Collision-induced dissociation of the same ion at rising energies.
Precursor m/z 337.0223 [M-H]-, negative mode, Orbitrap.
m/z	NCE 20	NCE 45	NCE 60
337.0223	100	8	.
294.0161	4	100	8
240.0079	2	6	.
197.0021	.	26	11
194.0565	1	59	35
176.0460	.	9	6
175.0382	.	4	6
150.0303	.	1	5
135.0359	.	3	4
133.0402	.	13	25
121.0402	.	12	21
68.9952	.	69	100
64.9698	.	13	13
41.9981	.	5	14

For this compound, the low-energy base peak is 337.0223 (C10H8F3N4O4S-) and the high-energy base peak is 68.9952 (CF3-).
{"fragments": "68.9952 CF3-; 64.9698 HO2S-; 41.9981 CNO-", "formula": "C10H9F3N4O4S", "smiles": "Cn1c(=O)[nH]c(=O)c2cc(S(=O)(=O)NCC(F)(F)F)cnc21"}
